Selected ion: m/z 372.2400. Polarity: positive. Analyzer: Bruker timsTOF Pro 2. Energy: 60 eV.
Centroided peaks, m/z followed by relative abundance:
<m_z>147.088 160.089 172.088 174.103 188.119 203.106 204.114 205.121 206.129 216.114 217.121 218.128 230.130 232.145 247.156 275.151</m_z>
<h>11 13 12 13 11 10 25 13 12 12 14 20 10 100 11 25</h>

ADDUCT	[M+H]+
FORMULA	C20H29N5O2
SMILES	O=C(NC1CC=CCC1)N1CCC(c2nccc(N3CCOCC3)n2)CC1
